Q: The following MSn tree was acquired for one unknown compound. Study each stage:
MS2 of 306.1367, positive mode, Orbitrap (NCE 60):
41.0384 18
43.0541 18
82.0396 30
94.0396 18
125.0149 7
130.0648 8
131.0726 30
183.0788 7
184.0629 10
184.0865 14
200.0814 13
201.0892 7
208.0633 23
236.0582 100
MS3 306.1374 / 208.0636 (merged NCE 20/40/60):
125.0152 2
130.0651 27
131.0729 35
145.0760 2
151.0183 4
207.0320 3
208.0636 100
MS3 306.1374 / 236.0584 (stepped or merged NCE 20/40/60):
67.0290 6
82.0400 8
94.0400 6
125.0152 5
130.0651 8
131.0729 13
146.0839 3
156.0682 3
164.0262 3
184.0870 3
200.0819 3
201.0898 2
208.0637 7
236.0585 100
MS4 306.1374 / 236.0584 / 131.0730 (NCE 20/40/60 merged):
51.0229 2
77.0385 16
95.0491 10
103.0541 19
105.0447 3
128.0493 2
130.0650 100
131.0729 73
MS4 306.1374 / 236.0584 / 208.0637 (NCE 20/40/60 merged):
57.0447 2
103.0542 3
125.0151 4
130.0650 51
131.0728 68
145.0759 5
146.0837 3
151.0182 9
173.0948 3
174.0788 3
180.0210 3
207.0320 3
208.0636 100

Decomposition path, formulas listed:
C16H21ClN3O+, minus C6H10O gives C10H11ClN3+
C16H21ClN3O+, minus C5H10 gives C11H11ClN3O+, minus CO gives C10H11ClN3+
ADDUCT: [M+H]+
FORMULA: C16H20ClN3O
SMILES: Cc1c(Cl)cccc1-n1ccnc(NCCC(C)C)c1=O
